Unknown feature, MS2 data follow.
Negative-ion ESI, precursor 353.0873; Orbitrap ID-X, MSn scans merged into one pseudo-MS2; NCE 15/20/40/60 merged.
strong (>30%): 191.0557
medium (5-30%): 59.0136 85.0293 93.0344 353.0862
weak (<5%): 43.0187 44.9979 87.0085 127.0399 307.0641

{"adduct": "[M-H]-", "formula": "C16H18O9", "rdbe": "8", "groups": "carboxylic acid; ester; phenol; alcohol; benzene ring", "smiles": "O=C(C=Cc1ccc(O)c(O)c1)OC1CC(O)(C(=O)O)CC(O)C1O"}
